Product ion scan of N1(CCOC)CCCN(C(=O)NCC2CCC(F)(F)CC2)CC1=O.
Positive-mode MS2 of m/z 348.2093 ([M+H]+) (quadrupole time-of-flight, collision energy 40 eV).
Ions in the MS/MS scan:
70.0649 11
88.0761 60
98.0601 2
102.0919 100
114.0915 3
139.0874 6
141.1026 71
145.1343 15
171.1131 18
173.1287 9
